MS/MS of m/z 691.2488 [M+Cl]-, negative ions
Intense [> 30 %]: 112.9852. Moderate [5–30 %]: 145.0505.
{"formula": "C30H44N2O14", "fragments": "145.0505 C6H9O4-", "groups": "ester, amide, pyrrolidine", "name": "amyloid P-IN-1", "smiles": "O=C(OCOC(=O)C1CCCN1C(=O)CCCCC(=O)N1CCCC1C(=O)OCOC(=O)OC1CCOCC1)OC1CCOCC1", "instrument": "Orbitrap ID-X", "collision_energy": "NCE 15%"}
